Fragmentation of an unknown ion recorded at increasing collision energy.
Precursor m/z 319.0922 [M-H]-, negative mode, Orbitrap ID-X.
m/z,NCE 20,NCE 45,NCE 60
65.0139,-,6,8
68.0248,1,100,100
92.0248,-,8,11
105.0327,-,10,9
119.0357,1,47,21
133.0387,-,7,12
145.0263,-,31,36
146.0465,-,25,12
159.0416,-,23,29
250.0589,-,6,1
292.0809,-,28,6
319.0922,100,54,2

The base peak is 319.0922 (C14H10F3N6-) when the collision energy is low and 68.0248 (C2H2N3-) when it is high.
Which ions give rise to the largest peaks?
159.0416 C6H3N6-, 146.0465 C6H4N5-, 92.0248 C4H2N3-, 68.0248 C2H2N3-
Molecular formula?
C14H11F3N6
Structure, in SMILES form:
c1(CNc2cc(-n3cncn3)ncn2)cccc(C(F)(F)F)c1
Name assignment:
6-(1H-1,2,4-triazol-1-yl)-N-{[3-(trifluoromethyl)phenyl]methyl}pyrimidin-4-amine
